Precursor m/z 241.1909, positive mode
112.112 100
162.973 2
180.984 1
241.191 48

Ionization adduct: [M+H]+
Which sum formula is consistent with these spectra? C13H24N2O2
Fragment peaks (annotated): 112.112 C7H14N+
Can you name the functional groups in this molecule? carboxylic acid, tertiary amine, piperidine
Write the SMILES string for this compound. CCN1CCC(N2CCC(C(=O)O)CC2)CC1
MS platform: Orbitrap ID-X
Which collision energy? 20% (normalized)
